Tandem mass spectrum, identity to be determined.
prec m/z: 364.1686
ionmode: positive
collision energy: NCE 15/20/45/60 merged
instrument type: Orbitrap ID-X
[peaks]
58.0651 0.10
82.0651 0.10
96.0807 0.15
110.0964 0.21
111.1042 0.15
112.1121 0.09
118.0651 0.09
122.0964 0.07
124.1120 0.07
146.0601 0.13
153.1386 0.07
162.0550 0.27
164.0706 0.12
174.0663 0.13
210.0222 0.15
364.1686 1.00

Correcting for [M+H]+, the parent compound comes out at 364.1686 - 1.0073 = 363.1613 Da.
5 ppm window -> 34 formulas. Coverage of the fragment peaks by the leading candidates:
C18H25N3O3S -0.9 ppm, 100%
C12H26N7O2PS +1.9 ppm, 85%
C13H20F3N7O2 -4.8 ppm, 85%
Best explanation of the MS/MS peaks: C18H25N3O3S (-0.9 ppm, RDBE 8).
Reading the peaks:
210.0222 C9H8NO3S+, loss of C9H18N2
146.0601 C9H8NO+, loss of C9H18N2O2S
111.1042 C7H13N+, loss of C11H13N2O3S
110.0964 C7H12N+, loss of C11H14N2O3S
96.0807 C6H10N+, loss of C12H16N2O3S
Fragment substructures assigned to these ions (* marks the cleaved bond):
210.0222 *S(=O)(=O)c1ccc2c(c1)CCC(=O)N2
146.0601 *c1ccc2c(c1)CCC(=O)N2
96.0807 *C1(*)CCCN(C)C1
Conclusion: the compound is CN1CCCC2(CCN(S(=O)(=O)c3ccc4c(c3)CCC(=O)N4)C2)C1, formula C18H25N3O3S.
